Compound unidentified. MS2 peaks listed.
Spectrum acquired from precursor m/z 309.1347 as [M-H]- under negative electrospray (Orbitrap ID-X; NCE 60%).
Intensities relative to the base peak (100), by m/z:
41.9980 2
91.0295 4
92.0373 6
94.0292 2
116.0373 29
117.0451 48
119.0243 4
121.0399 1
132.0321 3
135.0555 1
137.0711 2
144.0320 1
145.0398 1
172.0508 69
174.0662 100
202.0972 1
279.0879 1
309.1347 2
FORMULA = C17H18N4O2
SMILES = O(CC)c1ncccc1CN(C)C(=O)c1ccc2nc[nH]c2c1
NAME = N-[(2-ETHOXYPYRIDIN-3-YL)METHYL]-N-METHYL-1H-1,3-BENZODIAZOLE-5-CARBOXAMIDE
